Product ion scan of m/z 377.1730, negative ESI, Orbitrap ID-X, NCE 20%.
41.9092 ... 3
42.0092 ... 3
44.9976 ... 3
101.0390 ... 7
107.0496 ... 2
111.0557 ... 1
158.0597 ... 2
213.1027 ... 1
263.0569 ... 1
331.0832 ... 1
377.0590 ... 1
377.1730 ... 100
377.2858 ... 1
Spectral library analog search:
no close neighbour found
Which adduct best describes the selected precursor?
[M-H]-
Neutral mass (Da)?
378.1804
Empirical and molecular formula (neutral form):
C20H22N6O2
What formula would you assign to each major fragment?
101.0390 C8H5-, 44.9976 CHO2-
Compound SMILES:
O=C(OCc1ccccc1)N1CCN(C(c2ccccc2)c2nn[nH]n2)CC1
